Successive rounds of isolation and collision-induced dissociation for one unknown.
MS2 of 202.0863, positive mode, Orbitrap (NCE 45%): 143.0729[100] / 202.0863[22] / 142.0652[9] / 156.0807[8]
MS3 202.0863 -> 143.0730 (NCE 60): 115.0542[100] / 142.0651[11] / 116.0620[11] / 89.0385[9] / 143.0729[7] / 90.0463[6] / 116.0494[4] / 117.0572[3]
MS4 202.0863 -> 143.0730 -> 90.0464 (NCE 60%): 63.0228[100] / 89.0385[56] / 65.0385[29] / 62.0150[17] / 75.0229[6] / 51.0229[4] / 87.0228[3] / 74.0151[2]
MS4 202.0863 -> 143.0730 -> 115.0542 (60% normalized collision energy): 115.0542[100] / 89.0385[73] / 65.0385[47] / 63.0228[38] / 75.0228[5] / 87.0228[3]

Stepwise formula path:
C12H12NO2+ -(C2H3O2)-> C10H9N+ -(C3H3N)-> C7H6+
C12H12NO2+ -(C2H3O2)-> C10H9N+ -(CH2N)-> C9H7+
{"adduct": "[M+H]+", "formula": "C12H11NO2", "smiles": "O=C(O)CCc1cncc2ccccc12", "name": "3-(isoquinolin-4-yl)propanoic acid"}
